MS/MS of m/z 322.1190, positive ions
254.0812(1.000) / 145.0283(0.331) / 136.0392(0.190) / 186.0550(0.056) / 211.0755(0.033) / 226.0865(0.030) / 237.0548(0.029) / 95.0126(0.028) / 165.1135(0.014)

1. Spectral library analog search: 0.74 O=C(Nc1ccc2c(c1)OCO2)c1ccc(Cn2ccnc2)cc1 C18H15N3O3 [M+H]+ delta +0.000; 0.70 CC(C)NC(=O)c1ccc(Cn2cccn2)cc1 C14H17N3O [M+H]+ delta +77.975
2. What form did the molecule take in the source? [M+H]+
3. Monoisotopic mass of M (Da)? 321.1113
4. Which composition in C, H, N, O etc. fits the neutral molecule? C18H15N3O3
5. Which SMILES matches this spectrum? O=C(NCC(c1ccco1)n1cccn1)c1cc2ccccc2o1
6. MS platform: Orbitrap ID-X
7. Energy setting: 20% (normalized)
